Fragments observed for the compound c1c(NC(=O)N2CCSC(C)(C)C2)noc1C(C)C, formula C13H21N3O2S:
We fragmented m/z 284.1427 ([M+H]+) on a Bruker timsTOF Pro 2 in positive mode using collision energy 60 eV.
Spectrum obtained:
{69.009, 29} = C2HN2O+
{69.992, 61}
{72.081, 35} = C4H10N+
{85.011, 15} = C4H5S+
{87.026, 100} = C4H7S+
{102.038, 20} = C4H8NS+
{104.017, 21} = C3H6NOS+
{153.066, 24} = C7H9N2O2+
Ion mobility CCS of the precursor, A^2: 169.7
